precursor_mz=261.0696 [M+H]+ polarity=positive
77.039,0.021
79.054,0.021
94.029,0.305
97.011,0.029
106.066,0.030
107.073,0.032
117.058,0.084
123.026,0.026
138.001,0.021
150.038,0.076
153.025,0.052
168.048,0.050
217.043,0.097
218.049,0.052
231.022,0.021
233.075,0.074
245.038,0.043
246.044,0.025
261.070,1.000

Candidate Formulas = C11H6F2N6 (+0.5 ppm), C13H12N2O2S (+1.4 ppm), C12H14ClFO3 (+3.0 ppm), C8H13ClN6S (+4.7 ppm), C9H12N2O7 (-8.2 ppm); 36 CHNOPSFCl formulas within 10 ppm
Formula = C13H12N2O2S
Smiles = c1(=O)[nH]c(-c2ccoc2)nc2scc(C(C)C)c12
Name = 2-(furan-3-yl)-5-(propan-2-yl)-3H,4H-thieno[2,3-d]pyrimidin-4-one
Instrument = Bruker timsTOF Pro 2
Collision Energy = 20/40/60 eV combined
Ccs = 156.7
